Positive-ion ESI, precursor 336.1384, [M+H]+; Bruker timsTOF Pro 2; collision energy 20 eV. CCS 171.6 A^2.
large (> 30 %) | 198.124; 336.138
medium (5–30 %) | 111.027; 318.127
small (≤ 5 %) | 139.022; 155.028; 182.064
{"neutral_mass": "335.1304", "candidate_formulas": "C16H21N3O3S (+2.3 ppm), C11H22ClN7OS (+4.8 ppm), C11H21F4N3O2S (+6.2 ppm), C8H20ClF2N7O3 (+8.1 ppm); 60 CHNOPSFCl formulas within 10 ppm", "formula": "C16H21N3O3S", "fragments": "318.127 C16H20N3O2S+; 198.124 C9H16N3O2+; 182.064 C9H12NOS+; 111.027 C6H7S+", "smiles": "C1(c2nnc(C(C)C)o2)CN(C(=O)C(C)c2ccsc2)CCO1"}
